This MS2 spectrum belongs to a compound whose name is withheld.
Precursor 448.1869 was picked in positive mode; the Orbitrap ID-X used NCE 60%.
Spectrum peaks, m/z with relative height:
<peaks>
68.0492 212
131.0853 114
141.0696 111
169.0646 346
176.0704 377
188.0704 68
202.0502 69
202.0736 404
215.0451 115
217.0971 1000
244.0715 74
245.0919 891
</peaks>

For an [M+H]+ ion, the uncharged species has mass 448.1869 - 1.0073 = 447.1796 Da.
Considering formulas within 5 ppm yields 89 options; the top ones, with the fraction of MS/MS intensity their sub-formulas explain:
C16H27FN7O5P +0.2 ppm, 100%
C25H25N3O5 +0.5 ppm, 100%
C23H27F2N3O2S +0.9 ppm, 98%
C18H25N9O3S -1.1 ppm, 100%
C22H26FN3O6 -2.1 ppm, 100%
Rather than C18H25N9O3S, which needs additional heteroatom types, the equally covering C25H25N3O5 is selected (+0.5 ppm, RDBE 15).
Taking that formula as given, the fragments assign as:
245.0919 C13H13N2O3+, loss of C12H13NO2
217.0971 C12H13N2O2+, loss of C13H13NO3
215.0451 C11H7N2O3+, loss of C14H19NO2
202.0736 C11H10N2O2+, loss of C14H16NO3
176.0704 C10H10NO2+, loss of C15H16N2O3
169.0646 C12H9O+, loss of C13H17N3O4
141.0696 C11H9+, loss of C14H17N3O5
131.0853 C10H11+, loss of C15H15N3O5
68.0492 C4H6N+, loss of C21H20N2O5
Fragment-to-structure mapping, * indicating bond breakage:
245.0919 *C(=O)c1cc(-c2cc(OC)ccc2OC)nn1C
217.0971 *c1cc(-c2cc(OC)ccc2OC)nn1C
The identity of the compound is COc1ccc(OC)c(-c2cc(C(=O)N3CCC4(CC3)OC(=O)c3ccccc34)n(C)n2)c1, formula C25H25N3O5.
